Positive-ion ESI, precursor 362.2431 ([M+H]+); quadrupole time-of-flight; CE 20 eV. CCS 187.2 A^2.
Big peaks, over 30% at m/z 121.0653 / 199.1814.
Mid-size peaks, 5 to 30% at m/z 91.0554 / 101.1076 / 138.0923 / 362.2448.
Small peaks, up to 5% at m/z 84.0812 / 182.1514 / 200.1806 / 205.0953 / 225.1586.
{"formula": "C20H31N3O3", "groups": "amide; methoxy; urea; benzene ring; piperidine", "smiles": "c1ccc(OC)c(CNC(=O)NC2CCN(C(=O)C(CC)CC)CC2)c1", "name": "3-[1-(2-ethylbutanoyl)piperidin-4-yl]-1-[(2-methoxyphenyl)methyl]urea"}
